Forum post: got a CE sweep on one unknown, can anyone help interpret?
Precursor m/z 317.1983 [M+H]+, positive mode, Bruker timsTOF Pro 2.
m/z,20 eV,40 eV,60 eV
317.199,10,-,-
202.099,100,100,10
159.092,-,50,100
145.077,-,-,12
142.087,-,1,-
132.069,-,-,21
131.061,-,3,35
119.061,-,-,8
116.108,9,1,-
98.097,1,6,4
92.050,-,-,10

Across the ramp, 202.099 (C11H12N3O+) is the base peak at the low end and 159.092 (C10H11N2+) at the high end.
1. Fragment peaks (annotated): 202.099 C11H12N3O+; 159.092 C10H11N2+; 145.077 C9H9N2+; 132.069 C8H8N2+; 131.061 C8H7N2+
2. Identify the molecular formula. C17H24N4O2
3. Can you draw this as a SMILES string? CC1(O)CCN(C(=O)NCCCc2nc3ccccc3[nH]2)CC1
